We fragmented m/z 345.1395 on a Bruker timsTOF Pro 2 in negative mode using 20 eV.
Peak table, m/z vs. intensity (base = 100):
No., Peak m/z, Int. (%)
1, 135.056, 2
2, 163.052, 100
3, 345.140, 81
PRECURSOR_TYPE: [M-H]-
Best-fit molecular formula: C17H22N4O2S
What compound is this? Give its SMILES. Cc1nc(C)c(CC(=O)N2CCN(Cc3cccs3)CC2)c(=O)[nH]1
Compound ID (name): 2,6-dimethyl-5-(2-oxo-2-{4-[(thiophen-2-yl)methyl]piperazin-1-yl}ethyl)-3,4-dihydropyrimidin-4-one
